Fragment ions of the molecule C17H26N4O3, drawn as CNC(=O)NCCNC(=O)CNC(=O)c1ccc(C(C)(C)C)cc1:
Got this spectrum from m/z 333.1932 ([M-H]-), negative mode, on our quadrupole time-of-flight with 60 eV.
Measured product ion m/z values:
| m/z | rel. int. |
|---|---|
| 114.0661 | 4 |
| 133.1028 | 100 |
| 142.0618 | 31 |
| 156.0824 | 95 |
| 172.1140 | 67 |
| 188.1091 | 40 |
| 190.1244 | 14 |
| 216.1003 | 6 |
